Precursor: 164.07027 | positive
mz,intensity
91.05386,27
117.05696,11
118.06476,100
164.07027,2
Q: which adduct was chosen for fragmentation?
[M+H]+
Chemical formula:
C9H9NO2
Annotated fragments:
118.06476 C8H8N+, 117.05696 C8H7N+, 91.05386 C7H7+
Detected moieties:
carboxylic acid, pyridine
Please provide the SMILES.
O=C(O)C1Cc2ccncc2C1
MS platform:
Orbitrap ID-X
Energy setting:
NCE 60
